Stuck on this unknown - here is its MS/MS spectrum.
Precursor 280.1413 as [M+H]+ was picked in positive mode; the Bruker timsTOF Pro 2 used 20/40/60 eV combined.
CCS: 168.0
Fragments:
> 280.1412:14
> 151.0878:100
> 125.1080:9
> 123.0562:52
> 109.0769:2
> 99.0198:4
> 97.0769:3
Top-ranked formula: C12H17N5O3. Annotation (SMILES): c1(C)nn(CC)c(C)c1C(=O)N(C)Cc1noc(O)n1. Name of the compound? 1-ethyl-N-[(5-hydroxy-1,2,4-oxadiazol-3-yl)methyl]-N,3,5-trimethyl-1H-pyrazole-4-carboxamide.
